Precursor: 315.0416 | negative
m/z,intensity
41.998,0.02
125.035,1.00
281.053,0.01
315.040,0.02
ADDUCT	[M-H]-
CANDIDATE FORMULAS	C12H22Cl2OS2 (-0.1 ppm), C13H11F3N2O2S (-1.4 ppm), C10H18ClFN2O2S2 (+2.1 ppm), C8H14F5O5P (-3.2 ppm); 41 CHNOPSFCl formulas within 5 ppm
FORMULA	C13H11F3N2O2S
SMILES	O=c1cc(CSCc2cccc(C(F)(F)F)c2)[nH]c(=O)[nH]1
NAME	6-({[3-(trifluoromethyl)benzyl]sulfanyl}methyl)-2,4(1H,3H)-pyrimidinedione
INSTRUMENT	Orbitrap ID-X
COLLISION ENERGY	20% (normalized)
